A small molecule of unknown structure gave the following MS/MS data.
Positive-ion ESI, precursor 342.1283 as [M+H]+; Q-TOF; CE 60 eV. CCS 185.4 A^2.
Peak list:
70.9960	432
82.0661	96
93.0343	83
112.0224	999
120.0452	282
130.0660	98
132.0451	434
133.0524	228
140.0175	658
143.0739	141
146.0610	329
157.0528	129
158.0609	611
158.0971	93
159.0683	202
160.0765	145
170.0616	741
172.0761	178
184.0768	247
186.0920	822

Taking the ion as [M+H]+, the neutral mass is 342.1283 - 1.0073 = 341.1210 Da.
10 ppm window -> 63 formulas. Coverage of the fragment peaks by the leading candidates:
C15H20FN3O3S +0.2 ppm, 100%
C18H19N3O2S +3.6 ppm, 100%
C13H20ClN7S +6.1 ppm, 100%
Equal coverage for C18H19N3O2S and C13H20ClN7S in the MS/MS; the formula we report is C18H19N3O2S (+3.6 ppm, RDBE 11).
Key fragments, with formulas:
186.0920 C12H12NO+, loss of C6H8N2OS
170.0616 C11H8NO+, loss of C7H12N2OS
158.0609 C10H8NO+, loss of C8H12N2OS
140.0175 C6H6NOS+, loss of C12H14N2O
112.0224 C5H6NS+, loss of C13H14N2O2
Taken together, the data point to 2-[1-(2,4-dimethyl-1,3-thiazole-5-carbonyl)piperidin-4-yl]-1,3-benzoxazole (C18H19N3O2S; N1(C(=O)c2sc(C)nc2C)CCC(c2nc3ccccc3o2)CC1).
